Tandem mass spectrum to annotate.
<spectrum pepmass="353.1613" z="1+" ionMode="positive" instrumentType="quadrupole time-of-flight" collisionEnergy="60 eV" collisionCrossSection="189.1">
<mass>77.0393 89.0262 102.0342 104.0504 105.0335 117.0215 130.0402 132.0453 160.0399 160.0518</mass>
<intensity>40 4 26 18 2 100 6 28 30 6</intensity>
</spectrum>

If [M+H]+ is correct, the neutral compound is 353.1613 - 1.0073 = 352.1540 Da.
Exam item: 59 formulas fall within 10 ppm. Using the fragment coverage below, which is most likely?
C12H20N10OS -0.6 ppm, 100%
C19H20N4O3 +1.4 ppm, 100%
C16H21FN4O4 -1.9 ppm, 100%
C17H25N2O4P -3.3 ppm, 100%
C14H21ClN8O +3.8 ppm, 100%
Coverage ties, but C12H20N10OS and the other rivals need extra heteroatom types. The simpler C19H20N4O3 is right (+1.4 ppm; RDBE 12).
Fragment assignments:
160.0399 C9H6NO2+, loss of C10H15N3O
132.0453 C8H6NO+, loss of C11H15N3O2
104.0504 C7H6N+, loss of C12H15N3O3
102.0342 C7H4N+, loss of C12H17N3O3
77.0393 C6H5+, loss of C13H16N4O3; phenyl
Matched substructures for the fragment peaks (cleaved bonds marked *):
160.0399 *C(=O)c1ccc(C#N)c(OC)c1
132.0453 *c1ccc(C#N)c(OC)c1
104.0504 *c1ccc(C#N)c(*)c1
102.0342 *c1ccc(C#N)c(*)c1
The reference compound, COc1cc(C(=O)N2CC3CCCC3(c3nnc(C)o3)C2)ccc1C#N, has the formula C19H20N4O3.
